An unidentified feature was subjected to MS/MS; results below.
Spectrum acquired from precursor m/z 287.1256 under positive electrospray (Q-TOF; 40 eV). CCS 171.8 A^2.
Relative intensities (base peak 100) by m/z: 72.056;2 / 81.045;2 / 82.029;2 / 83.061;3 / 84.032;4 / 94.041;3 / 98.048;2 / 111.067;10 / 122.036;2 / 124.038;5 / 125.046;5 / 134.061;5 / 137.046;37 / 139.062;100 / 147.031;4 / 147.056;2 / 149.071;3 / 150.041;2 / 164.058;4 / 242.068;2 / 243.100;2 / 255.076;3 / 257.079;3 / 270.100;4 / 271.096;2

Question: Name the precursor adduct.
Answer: [M+H]+
Question: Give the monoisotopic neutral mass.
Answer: 286.1178
Question: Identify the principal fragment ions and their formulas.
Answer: 270.100 C13H12N5O2+; 164.058 C6H6N5O+; 147.031 C6H3N4O+; 111.067 C4H7N4+; 94.041 C4H4N3+
Question: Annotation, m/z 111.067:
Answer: C4H7N4+
Question: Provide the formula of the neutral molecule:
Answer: C13H14N6O2
Question: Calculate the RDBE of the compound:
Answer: 10
Question: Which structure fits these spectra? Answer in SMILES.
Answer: CNc1n[nH]c(N)c1-c1nc(-c2ccc(OC)cc2)no1
Question: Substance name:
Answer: 4-[3-(4-methoxyphenyl)-1,2,4-oxadiazol-5-yl]-N3-methyl-1H-pyrazole-3,5-diamine
